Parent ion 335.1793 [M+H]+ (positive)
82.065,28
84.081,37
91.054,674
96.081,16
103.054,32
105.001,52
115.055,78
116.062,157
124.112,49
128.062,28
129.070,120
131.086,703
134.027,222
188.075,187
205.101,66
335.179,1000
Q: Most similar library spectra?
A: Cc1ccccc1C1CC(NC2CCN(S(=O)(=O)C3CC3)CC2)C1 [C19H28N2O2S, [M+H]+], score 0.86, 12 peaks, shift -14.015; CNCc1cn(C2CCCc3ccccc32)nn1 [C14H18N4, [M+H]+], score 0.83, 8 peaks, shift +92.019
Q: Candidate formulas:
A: C12H25F3N2O5 (+1.4 ppm), C18H26N2O2S (+1.6 ppm), C13H21F3N6O (-2.6 ppm), C9H25F2N6O3P (+7.9 ppm); 40 CHNOPSFCl formulas within 10 ppm
Q: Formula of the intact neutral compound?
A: C18H26N2O2S
Q: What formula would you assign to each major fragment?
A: 188.075 C8H14NO2S+; 134.027 C4H8NO2S+; 131.086 C10H11+; 129.070 C10H9+; 116.062 C9H8+; 115.055 C9H7+; 105.001 C3H5O2S+; 91.054 C7H7+
Q: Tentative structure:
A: O=S(=O)(C1CC1)N1CCC(NC2CC(c3ccccc3)C2)CC1
Q: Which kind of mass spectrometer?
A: Bruker timsTOF Pro 2
Q: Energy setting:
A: 20/40/60 eV combined
Q: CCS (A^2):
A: 177.7
